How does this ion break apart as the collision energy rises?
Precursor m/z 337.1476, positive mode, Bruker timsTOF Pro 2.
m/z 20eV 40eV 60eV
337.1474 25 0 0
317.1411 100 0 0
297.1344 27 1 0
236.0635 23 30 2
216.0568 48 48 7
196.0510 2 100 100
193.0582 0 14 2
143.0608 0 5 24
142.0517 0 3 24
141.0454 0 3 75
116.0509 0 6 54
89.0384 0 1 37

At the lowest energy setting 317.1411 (C16H18FN4O2+) is the base peak; at the highest, 196.0510 (C11H6N3O+) is.
Question: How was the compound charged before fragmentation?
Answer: [M+H]+
Question: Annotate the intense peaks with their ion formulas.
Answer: 317.1411 C16H18FN4O2+; 297.1344 C16H17N4O2+; 236.0635 C11H8F2N3O+; 216.0568 C11H7FN3O+; 196.0510 C11H6N3O+; 193.0582 C10H7F2N2+; 143.0608 C9H7N2+
Question: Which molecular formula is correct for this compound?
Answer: C16H18F2N4O2
Question: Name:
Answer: N-[5-(difluoromethyl)-1-phenyl-1H-pyrazol-4-yl]-3-ethoxyazetidine-1-carboxamide
Question: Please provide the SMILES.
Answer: CCOC1CN(C(=O)Nc2cnn(-c3ccccc3)c2C(F)F)C1
